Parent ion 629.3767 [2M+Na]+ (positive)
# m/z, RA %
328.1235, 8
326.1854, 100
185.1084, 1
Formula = C17H25N3O2
Smiles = CN1CCN(C(=O)NC2CCC(O)CC2)Cc2ccccc21
Name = 1-methyl-N-[(1r,4r)-4-hydroxycyclohexyl]-2,3,4,5-tetrahydro-1H-1,4-benzodiazepine-4-carboxamide
Instrument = Bruker timsTOF Pro 2
Collision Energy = 20 eV
Ccs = 244.4
